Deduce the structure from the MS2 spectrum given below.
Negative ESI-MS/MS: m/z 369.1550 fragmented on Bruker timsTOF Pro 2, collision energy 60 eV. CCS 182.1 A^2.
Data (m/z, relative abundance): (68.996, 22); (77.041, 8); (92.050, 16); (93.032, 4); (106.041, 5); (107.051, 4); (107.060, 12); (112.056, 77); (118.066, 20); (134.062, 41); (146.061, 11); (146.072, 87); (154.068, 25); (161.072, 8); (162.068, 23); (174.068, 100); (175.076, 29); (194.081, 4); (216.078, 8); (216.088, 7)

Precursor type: [M-H]-. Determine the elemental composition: C17H21F3N4O2. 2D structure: Cc1nc2cc(O)nn2c(C)c1CCC(=O)N1CCC(C(F)(F)F)CC1.
